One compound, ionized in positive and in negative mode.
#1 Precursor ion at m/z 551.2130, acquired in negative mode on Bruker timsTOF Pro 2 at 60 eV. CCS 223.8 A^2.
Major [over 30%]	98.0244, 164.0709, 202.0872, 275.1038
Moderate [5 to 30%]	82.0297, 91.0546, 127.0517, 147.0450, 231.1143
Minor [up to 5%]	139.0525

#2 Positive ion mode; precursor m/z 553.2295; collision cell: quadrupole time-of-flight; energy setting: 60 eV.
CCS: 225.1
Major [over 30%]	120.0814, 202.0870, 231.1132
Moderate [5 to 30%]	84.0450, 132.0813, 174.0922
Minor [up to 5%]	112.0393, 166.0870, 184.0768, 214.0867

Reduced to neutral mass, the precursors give 276.1101 from 551.2130 as [2M-H]-, 276.1111 from 553.2295 as [2M+H]+.
- Write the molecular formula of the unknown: C14H16N2O4
- Major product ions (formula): from the [2M-H]- precursor, 275.1038 C14H15N2O4-, 231.1143 C13H15N2O2-, 202.0872 C12H12NO2-, 164.0709 C9H10NO2-, 98.0244 C4H4NO2-
- What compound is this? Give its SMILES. O=C1CC(C(=O)NC(Cc2ccccc2)C(=O)O)CN1
